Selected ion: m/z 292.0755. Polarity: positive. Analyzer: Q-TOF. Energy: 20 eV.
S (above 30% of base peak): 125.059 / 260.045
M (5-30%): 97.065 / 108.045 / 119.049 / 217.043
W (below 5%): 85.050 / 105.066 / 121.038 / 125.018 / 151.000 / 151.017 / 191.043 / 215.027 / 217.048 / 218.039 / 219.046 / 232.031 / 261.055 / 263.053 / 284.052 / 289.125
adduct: [M+H]+
neutral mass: 291.0678
precursor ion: C13H14N3O3S+
formula: C13H13N3O3S
groups: methoxy, aniline nitrogen, furan, thiophene
smiles: COCc1ccc(CNc2nnc(-c3cccs3)o2)o1
name: N-{[5-(methoxymethyl)furan-2-yl]methyl}-5-(thiophen-2-yl)-1,3,4-oxadiazol-2-amine
